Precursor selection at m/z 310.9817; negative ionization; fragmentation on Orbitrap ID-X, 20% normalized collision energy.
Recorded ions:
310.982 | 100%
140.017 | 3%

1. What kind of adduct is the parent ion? [M-H]-
2. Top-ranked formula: C13H10Cl2N2OS
3. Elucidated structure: c1(Cl)cc(-c2csc(NC(=O)C3CC3)n2)ccc1Cl
